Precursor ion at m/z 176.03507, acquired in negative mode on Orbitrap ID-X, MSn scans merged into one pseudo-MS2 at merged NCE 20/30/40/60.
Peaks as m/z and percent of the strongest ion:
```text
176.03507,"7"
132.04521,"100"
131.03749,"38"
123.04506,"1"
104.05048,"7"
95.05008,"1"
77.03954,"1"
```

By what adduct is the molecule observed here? [M-H]-
Empirical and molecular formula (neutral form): C9H7NO3
SMILES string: [nH]1cc(C(=O)O)c2ccc(O)cc12
